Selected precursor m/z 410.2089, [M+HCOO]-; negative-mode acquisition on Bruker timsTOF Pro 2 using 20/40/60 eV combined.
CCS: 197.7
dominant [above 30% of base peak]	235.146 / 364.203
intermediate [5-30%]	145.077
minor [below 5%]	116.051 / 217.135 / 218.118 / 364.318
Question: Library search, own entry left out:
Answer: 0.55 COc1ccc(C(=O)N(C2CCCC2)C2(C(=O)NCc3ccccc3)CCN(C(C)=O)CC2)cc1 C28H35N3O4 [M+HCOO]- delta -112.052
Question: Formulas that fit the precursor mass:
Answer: C22H27N3O2 (+1.0 ppm), C9H26F3N9O3 (-1.0 ppm), C16H33Cl2N5 (-1.7 ppm), C20H32NO3P (-3.5 ppm); 33 CHNOPSFCl formulas within 10 ppm
Question: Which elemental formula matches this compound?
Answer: C22H27N3O2
Question: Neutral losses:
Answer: CH2O2 (formic acid from the adduct) to 364.203
Question: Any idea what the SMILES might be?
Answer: O=C(CNC(=O)C12CC3CC(CC(C3)C1)C2)NCc1cc2ccccc2[nH]1
